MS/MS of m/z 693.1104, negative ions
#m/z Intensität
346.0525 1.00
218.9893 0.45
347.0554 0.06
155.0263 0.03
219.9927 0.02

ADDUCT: [2M-H]-
NEUTRAL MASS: 347.0594
FORMULA: C14H18ClNO5S
GROUPS: carboxylic acid, methoxy, sulfonamide, benzene ring, piperidine, aryl chloride
NAME: 1-[3-chloro-5-(methoxymethyl)benzenesulfonyl]piperidine-2-carboxylic acid
SMILES: c1c(Cl)cc(COC)cc1S(=O)(=O)N1CCCCC1C(=O)O
INSTRUMENT: Bruker timsTOF Pro 2
COLLISION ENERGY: 20/40/60 eV combined
CCS: 241.4
